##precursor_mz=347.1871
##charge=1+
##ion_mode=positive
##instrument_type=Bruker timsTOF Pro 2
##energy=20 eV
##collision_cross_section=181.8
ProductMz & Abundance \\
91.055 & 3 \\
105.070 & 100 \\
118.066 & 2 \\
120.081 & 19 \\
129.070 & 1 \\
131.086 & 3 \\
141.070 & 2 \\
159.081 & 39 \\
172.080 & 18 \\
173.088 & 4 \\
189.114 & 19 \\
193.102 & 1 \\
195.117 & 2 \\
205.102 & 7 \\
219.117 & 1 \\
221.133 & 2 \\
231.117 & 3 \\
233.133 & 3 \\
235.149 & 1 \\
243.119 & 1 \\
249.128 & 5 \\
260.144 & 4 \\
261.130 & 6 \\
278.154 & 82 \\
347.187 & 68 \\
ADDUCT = [M+H]+
FORMULA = C21H22N4O
GROUPS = amide; benzene ring
SMILES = Cc1ccccc1C1CC1C(=O)NCc1cccc(Cn2cncn2)c1
